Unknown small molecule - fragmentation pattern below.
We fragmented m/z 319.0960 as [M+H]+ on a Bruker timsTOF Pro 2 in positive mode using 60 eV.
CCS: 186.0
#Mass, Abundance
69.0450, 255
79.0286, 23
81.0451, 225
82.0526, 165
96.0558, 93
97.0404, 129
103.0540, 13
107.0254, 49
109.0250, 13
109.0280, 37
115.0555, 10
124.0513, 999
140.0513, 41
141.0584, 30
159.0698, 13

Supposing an [M+H]+ ion, M works out to 319.0960 - 1.0073 = 318.0887 Da.
Mass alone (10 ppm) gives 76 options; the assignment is C15H15ClN4O2, error +1.2 ppm, RDBE 10.
Proposed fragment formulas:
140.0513 C10H6N+, loss of C5H10ClN3O2
124.0513 C5H6N3O+, loss of C10H10ClNO
97.0404 C4H5N2O+, loss of C11H11ClN2O
96.0558 C4H6N3+, loss of C11H10ClNO2
82.0526 C4H6N2+, loss of C11H10ClN2O2
81.0451 C4H5N2+, loss of C11H11ClN2O2
69.0450 C3H5N2+, loss of C12H11ClN2O2
Fragment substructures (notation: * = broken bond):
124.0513 *C(=O)Nc1cnn(C)c1
96.0558 *Nc1cnn(C)c1
82.0526 *c1cnn(C)c1
81.0451 *c1cnn(C)c1
These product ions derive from Cn1cc(NC(=O)C(=O)N2CCc3ccc(Cl)cc3C2)cn1, molecular formula C15H15ClN4O2.
